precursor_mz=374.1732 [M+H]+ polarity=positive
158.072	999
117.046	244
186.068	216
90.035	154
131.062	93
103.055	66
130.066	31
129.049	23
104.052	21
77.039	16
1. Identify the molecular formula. C20H19N7O
2. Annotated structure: CCc1n[nH]c(-c2ccccc2NC(=O)c2ccc(-c3nnc(C)[nH]3)cc2)n1
3. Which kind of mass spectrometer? Bruker timsTOF Pro 2
4. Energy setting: 60 eV
5. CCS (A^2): 197.8
